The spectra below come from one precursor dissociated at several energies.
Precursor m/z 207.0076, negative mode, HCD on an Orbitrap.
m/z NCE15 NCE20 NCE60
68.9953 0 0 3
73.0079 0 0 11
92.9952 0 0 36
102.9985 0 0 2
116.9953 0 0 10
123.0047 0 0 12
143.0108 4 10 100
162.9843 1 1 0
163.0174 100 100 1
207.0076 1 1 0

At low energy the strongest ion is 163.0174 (C7H3F4-), but at high energy 143.0108 (C7H2F3-) outgrows it.
adduct: [M-H]-
fragments: 163.0174 C7H3F4-; 143.0108 C7H2F3-; 123.0047 C7HF2-; 73.0079 C6H-
formula: C8H4F4O2
smiles: O=C(O)c1c(F)cccc1C(F)(F)F
